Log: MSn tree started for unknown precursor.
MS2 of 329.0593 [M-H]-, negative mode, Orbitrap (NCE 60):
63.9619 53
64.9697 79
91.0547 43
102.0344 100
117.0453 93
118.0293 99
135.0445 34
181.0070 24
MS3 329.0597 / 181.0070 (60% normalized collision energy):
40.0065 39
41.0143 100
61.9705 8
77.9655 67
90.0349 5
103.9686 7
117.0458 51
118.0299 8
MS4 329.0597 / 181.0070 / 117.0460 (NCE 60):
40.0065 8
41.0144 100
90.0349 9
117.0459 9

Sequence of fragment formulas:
C16H13N2O4S-, minus C9H8O2 gives C7H5N2O2S-
Question: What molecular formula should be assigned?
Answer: C16H14N2O4S
Question: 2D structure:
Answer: N#Cc1ccccc1S(=O)(=O)NCCc1cccc(C(=O)O)c1
